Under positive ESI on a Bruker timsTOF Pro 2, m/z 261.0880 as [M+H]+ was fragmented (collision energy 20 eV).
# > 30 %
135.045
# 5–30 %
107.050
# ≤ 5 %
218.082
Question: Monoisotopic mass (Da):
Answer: 260.0797
Question: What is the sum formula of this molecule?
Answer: C13H12N2O4
Question: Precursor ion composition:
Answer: C13H13N2O4+
Question: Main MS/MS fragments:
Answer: 135.045 C8H7O2+, 107.050 C7H7O+
Question: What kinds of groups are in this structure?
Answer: carboxylic acid, amide, benzene ring
Question: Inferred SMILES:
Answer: Cc1ocnc1C(=O)NCc1ccc(C(=O)O)cc1
